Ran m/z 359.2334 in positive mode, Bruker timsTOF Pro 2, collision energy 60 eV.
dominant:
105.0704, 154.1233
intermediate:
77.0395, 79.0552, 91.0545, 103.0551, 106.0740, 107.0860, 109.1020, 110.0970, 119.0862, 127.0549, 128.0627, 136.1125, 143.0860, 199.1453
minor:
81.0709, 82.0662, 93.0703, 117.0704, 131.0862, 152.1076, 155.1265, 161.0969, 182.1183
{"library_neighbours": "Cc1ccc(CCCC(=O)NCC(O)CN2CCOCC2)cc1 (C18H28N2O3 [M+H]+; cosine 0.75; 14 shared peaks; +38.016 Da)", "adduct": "[M+H]+", "candidate_formulas": "C21H30N2O3 (+1.3 ppm), C19H32F2N2S (+1.9 ppm), C21H30F4 (-6.3 ppm), C10H30N8O6 (-7.6 ppm); 29 CHNOPSFCl formulas within 10 ppm", "formula": "C21H30N2O3", "fragments": "154.1233 C9H16NO+, 128.0627 C10H8+, 105.0704 C8H9+", "groups": "amide, benzene ring, piperidine", "name": "(2R,5S)-5-{1-[4-(4-methylphenyl)butanoyl]piperidin-4-yl}oxolane-2-carboxamide", "smiles": "C1CN(C(=O)CCCc2ccc(C)cc2)CCC1C1CCC(C(N)=O)O1"}
